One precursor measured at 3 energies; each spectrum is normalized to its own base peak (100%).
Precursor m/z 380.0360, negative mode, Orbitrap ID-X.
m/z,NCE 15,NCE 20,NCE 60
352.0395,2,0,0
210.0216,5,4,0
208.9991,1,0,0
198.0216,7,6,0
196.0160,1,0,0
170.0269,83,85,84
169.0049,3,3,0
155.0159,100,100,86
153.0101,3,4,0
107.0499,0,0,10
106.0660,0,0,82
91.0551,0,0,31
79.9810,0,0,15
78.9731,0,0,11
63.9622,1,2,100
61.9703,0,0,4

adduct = [M-H]-
fragments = 107.0499 C7H7O-; 91.0551 C7H7-; 79.9810 H2NO2S-; 78.9731 HNO2S-; 63.9622 O2S-
formula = C17H16ClNO5S
smiles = Cc1ccc(S(=O)(=O)NCC(=O)OCC(=O)c2ccccc2Cl)cc1
